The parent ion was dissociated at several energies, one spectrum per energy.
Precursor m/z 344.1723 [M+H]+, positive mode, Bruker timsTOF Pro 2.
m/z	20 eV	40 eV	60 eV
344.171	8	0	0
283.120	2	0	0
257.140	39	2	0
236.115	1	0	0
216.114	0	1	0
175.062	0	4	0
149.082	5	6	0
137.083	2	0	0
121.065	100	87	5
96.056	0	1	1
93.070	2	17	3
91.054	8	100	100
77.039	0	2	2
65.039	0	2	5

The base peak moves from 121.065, C8H9O+, at the lowest energy to 91.054, C7H7+, at the highest.
Composition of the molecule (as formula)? C17H21N5O3. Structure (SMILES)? COc1ccccc1CN(CCO)C(=O)Nc1ccn(CCC#N)n1.
